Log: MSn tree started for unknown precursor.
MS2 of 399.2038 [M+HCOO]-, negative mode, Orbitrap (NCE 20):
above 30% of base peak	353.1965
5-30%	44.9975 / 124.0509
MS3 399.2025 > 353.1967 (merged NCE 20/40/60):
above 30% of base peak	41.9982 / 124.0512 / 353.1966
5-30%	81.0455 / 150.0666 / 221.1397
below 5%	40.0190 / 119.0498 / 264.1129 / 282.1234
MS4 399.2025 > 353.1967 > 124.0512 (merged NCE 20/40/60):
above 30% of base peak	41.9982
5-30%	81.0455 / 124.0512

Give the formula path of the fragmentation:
C21H27N4O4- -(CH2O2)-> C20H25N4O2- -(C15H19NO)-> C5H6N3O-
{"formula": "C20H26N4O2", "smiles": "Cc1cc(C(=O)N2CCC(O)(c3ccccc3)C(N3CCCC3)C2)n[nH]1", "name": "1-(3-METHYL-1H-PYRAZOLE-5-CARBONYL)-4-PHENYL-3-(PYRROLIDIN-1-YL)PIPERIDIN-4-OL"}
